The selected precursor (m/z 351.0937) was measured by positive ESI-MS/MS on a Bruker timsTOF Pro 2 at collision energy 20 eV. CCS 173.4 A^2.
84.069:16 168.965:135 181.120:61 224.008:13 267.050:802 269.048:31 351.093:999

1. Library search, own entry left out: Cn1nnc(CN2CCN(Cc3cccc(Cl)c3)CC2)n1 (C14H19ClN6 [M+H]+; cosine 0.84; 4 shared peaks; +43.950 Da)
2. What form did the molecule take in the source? [M+H]+
3. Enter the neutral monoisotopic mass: 350.0855
4. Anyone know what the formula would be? C14H19BrN6
5. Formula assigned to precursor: C14H20BrN6+
6. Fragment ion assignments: 267.050 C12H16BrN2+; 181.120 C7H13N6+; 168.965 C7H6Br+
7. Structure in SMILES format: c1cc(CN2CCN(Cc3nnn(C)n3)CC2)ccc1Br
